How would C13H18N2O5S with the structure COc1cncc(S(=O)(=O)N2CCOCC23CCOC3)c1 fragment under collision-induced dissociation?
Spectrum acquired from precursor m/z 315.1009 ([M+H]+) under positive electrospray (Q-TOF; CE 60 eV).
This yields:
abundant (> 30 %):
93.022 [C5H3NO+] / 108.045 [C6H6NO+] / 109.053 [C6H7NO+]
less abundant (5–30 %):
78.035 [C5H4N+] / 79.042 [C5H5N+] / 80.050 [C5H6N+] / 83.050 [C5H7O+] / 98.061 [C5H8NO+] / 112.076 [C6H10NO+] / 126.055 [C6H8NO2+]
low abundance (≤ 5 %):
67.043 [C4H5N+] / 82.066 [C5H8N+] / 83.038 [C4H5NO+] / 95.037 [C5H5NO+] / 97.053 [C5H7NO+] / 189.033 [C6H9N2O3S+]
